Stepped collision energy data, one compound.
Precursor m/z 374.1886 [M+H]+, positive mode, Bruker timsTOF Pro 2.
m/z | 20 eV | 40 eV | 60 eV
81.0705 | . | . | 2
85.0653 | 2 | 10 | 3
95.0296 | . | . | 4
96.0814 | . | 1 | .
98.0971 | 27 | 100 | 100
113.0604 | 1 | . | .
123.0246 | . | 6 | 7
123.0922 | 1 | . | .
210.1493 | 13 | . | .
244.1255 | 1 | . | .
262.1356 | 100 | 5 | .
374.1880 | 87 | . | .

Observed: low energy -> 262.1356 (C14H17FN3O+) base peak; high energy -> 98.0971 (C6H12N+) base peak.
Molecular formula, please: C20H24FN3O3. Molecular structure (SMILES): n1oc(-c2ccc(F)cc2)nc1C1CCCCCN1C(=O)C1CCOCC1. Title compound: 2-[5-(4-fluorophenyl)-1,2,4-oxadiazol-3-yl]-1-(oxane-4-carbonyl)azepane.
